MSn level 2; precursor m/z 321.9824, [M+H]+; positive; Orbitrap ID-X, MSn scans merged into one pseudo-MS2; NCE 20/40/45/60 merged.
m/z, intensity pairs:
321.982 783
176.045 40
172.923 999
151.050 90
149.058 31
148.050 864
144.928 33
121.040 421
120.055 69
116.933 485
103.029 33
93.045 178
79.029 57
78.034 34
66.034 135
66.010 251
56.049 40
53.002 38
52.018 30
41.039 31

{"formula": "C12H8BrN3O3", "smiles": "c12ccc(NC(=O)c3ccc(Br)o3)cc1[nH]c(=O)[nH]2"}
